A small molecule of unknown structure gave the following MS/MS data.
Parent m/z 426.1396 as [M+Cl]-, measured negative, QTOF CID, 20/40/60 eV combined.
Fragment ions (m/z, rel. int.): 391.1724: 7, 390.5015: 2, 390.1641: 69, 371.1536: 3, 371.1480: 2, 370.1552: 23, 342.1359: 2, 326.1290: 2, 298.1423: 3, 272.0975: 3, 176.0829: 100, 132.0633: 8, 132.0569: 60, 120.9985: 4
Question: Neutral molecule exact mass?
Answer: 391.1707
Question: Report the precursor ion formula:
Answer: C20H23ClF2N3O3-
Question: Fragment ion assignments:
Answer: 391.1724 C20H23F2N3O3-, 390.1641 C20H22F2N3O3-, 370.1552 C20H21FN3O3-, 176.0829 C9H10N3O-, 132.0569 C7H6N3-
Question: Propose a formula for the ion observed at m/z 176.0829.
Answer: C9H10N3O-
Question: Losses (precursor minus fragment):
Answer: Cl (a chlorine radical) to 391.1724; ClH (hydrogen chloride) to 390.1641
Question: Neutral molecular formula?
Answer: C20H23F2N3O3
Question: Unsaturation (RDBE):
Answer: 10
Question: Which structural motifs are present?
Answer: amide, benzene ring, pyrazole, aryl fluoride
Question: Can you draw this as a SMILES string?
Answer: CC1Cc2c(C(=O)NC3(c4ccc(F)cc4F)CCOCC3)n[nH]c2C(C)O1
